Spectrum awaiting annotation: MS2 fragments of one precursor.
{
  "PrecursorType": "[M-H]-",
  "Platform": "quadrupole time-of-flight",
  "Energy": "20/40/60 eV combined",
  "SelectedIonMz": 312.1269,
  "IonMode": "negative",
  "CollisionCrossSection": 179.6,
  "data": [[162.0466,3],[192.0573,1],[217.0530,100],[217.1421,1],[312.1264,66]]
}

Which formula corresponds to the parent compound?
C16H16FN5O
Report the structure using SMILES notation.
N#CC1(C(=O)NCc2nc(-c3ccc(F)cc3)n[nH]2)CCCC1
